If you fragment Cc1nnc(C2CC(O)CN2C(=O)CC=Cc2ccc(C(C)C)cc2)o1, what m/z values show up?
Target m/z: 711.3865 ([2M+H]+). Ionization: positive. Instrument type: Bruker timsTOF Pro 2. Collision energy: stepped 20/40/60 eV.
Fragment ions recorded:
86.061	15% C4H8NO+
117.071	2% C9H9+
170.093	20% C7H12N3O2+
356.198	100% C20H26N3O3+
Ion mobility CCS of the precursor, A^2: 264.4
